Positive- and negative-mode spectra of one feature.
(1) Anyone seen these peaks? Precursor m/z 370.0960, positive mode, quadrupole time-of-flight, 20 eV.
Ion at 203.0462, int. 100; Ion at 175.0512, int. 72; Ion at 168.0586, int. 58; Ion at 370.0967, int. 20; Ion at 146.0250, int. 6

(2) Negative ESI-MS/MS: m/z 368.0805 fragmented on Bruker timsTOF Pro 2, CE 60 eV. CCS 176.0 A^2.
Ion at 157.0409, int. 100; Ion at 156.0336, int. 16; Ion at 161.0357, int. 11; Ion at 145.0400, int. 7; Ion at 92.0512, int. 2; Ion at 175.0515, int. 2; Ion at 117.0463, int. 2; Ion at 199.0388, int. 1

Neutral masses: 369.0887 from 370.0960 as [M+H]+, 369.0878 from 368.0805 as [M-H]-.
1. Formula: C19H16ClN3O3
2. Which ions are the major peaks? from the [M+H]+ precursor, 168.0586 C9H11ClN+, 146.0250 C8H4NO2+
3. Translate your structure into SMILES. O=C(Cn1c(=O)[nH]c2ccccc2c1=O)N1CCc2c(Cl)cccc2C1
